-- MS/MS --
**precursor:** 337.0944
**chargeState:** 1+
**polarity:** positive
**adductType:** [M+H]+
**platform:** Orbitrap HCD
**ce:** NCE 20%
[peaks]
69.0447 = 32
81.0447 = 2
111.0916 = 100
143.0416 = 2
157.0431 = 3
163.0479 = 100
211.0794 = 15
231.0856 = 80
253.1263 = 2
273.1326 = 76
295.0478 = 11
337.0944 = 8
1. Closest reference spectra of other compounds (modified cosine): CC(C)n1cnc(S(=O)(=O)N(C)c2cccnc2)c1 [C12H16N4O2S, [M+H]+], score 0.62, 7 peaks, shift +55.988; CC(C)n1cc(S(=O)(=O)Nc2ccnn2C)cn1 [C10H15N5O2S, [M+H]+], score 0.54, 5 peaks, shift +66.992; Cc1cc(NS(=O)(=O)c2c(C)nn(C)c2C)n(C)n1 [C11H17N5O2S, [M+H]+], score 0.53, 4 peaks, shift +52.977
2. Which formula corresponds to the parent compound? C12H15F3N4O2S
3. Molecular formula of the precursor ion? C12H16F3N4O2S+
4. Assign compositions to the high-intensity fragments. 295.0478 C9H10F3N4O2S+, 163.0479 C6H6F3N2+, 157.0431 C6H9N2OS+, 111.0916 C6H11N2+, 69.0447 C3H5N2+
5. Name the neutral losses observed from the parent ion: C3H6 (propene) to 295.0478
6. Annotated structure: c1(S(=O)(=O)Cc2cc(C(F)(F)F)nn2C)nccn1C(C)C
